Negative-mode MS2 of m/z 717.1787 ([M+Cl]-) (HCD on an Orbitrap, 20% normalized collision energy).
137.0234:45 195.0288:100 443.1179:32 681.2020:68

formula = C31H38O17
neutral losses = ClH (hydrogen chloride) to 681.2020
class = Hydroxycinnamic acids and derivatives
smiles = COc1cc(C=CC(=O)OC2C(O)C(CO)OC2(CO)OC2OC(COC(=O)c3ccc(O)cc3)C(O)C(O)C2O)cc(OC)c1OC
name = Tenuifoliside A
main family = Polygalaceae
